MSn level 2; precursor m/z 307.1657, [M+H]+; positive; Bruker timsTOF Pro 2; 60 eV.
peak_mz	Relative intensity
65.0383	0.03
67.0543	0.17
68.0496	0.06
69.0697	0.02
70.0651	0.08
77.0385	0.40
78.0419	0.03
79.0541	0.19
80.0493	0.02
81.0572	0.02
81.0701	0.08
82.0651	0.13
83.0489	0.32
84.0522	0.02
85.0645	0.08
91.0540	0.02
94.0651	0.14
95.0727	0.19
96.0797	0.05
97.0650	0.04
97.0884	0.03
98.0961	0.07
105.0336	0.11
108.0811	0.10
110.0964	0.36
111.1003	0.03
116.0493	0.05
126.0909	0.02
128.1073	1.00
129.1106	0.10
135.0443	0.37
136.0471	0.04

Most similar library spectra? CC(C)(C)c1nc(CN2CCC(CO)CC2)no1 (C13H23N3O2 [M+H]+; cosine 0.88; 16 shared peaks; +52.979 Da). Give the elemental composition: C16H22N2O4. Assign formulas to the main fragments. 135.0443 C8H7O2+; 128.1073 C7H14NO+; 110.0964 C7H12N+; 83.0489 C5H7O+; 77.0385 C6H5+. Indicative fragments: 77.0385 = phenyl. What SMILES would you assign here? O=C(CN1CCC(CO)CC1)NCc1cccc2c1OCO2.
